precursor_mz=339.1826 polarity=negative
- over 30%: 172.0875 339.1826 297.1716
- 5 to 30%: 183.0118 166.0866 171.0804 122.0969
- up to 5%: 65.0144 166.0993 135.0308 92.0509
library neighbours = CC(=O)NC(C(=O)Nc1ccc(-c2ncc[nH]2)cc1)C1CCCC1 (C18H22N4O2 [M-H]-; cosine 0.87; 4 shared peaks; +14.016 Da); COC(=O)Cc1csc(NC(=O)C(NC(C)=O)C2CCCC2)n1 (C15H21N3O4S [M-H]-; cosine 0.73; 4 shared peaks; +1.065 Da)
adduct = [M-H]-
formula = C19H24N4O2
smiles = CC(=O)NC1(C(=O)Nc2cc(C)n(-c3ccccc3)n2)CCCCC1
instrument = Orbitrap ID-X
collision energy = stepped or merged NCE 20/30/60
